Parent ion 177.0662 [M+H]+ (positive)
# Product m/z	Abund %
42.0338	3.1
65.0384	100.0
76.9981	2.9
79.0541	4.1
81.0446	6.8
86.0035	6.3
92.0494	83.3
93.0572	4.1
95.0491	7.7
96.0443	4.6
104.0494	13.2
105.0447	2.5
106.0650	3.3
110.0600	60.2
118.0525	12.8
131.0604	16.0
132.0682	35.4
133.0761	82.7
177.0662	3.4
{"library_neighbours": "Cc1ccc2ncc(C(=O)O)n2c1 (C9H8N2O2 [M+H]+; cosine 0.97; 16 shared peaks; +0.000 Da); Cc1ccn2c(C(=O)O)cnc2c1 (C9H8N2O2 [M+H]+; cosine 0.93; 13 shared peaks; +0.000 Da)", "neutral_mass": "176.0586", "formula": "C9H8N2O2", "smiles": "Cc1cccc2ncc(C(=O)O)n12", "instrument": "Orbitrap ID-X", "collision_energy": "60% (normalized)"}
